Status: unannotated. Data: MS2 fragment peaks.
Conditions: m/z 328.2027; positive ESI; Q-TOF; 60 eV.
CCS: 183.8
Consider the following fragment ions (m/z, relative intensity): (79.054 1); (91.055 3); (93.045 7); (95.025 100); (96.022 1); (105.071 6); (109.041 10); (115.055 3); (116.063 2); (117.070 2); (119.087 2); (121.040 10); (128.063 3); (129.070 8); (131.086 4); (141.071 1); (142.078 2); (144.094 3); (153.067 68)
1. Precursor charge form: [M+H]+
2. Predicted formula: C19H25N3O2
3. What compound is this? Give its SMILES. C(COC)n1ccc(C(=O)N2CCC(C)(c3ccc(C)cc3)C2)n1
4. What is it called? 1-(2-methoxyethyl)-3-[3-methyl-3-(4-methylphenyl)pyrrolidine-1-carbonyl]-1H-pyrazole
